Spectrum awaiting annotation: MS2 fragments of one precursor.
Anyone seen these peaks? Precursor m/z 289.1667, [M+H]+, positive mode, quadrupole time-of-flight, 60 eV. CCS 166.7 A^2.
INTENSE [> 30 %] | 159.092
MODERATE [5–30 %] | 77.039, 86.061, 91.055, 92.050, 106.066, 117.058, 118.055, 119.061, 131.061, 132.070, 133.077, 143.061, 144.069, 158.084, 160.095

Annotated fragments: 159.092 C10H11N2+, 144.069 C9H8N2+, 143.061 C9H7N2+, 133.077 C8H9N2+, 131.061 C8H7N2+, 119.061 C7H7N2+, 92.050 C6H6N+, 86.061 C4H8NO+. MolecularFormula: C15H20N4O2. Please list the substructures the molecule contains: amide; secondary amine; benzene ring; morpholine; imidazole. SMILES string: CC(NC(=O)C1COCCN1)c1nc2ccccc2n1C.
